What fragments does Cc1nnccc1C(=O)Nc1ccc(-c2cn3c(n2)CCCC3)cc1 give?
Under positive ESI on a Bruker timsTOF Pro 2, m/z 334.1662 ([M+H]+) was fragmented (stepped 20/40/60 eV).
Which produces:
#peak_mz | Int. | assignment
334.1671 | 100 | C19H20N5O+
240.1139 | 26 | C14H14N3O+
213.1268 | 13 | 
212.1191 | 9 | C13H14N3+
186.1152 | 6 | C12H14N2+
307.1566 | 4 | 
198.0670 | 4 | C11H8N3O+
199.0749 | 3 | C11H9N3O+
CCS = 194.6
